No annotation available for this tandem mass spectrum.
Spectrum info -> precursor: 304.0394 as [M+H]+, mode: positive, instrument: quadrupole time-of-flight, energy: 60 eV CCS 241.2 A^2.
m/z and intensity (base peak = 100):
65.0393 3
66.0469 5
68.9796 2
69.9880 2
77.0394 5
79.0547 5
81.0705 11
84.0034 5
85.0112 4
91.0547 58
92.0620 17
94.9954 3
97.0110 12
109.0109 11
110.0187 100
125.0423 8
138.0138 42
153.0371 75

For [M+H]+ the neutral molecule weighs 304.0394 - 1.0073 = 303.0321.
Elemental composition C11H11F2N3OS2 (+3.2 ppm, RDBE 7), picked from 59 formulas within 10 ppm.
Top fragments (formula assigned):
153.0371 C8H9OS+, loss of C3H3F2N3S
125.0423 C7H9S+, loss of C4H3F2N3OS
109.0109 C6H5S+, loss of C5H7F2N3OS
97.0110 C5H5S+, loss of C6H7F2N3OS
94.9954 C5H3S+, loss of C6H9F2N3OS
Record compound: N-[5-(difluoromethyl)-1,3,4-thiadiazol-2-yl]-5-ethyl-4-methylthiophene-2-carboxamide [C11H11F2N3OS2] CCc1sc(C(=O)Nc2nnc(C(F)F)s2)cc1C
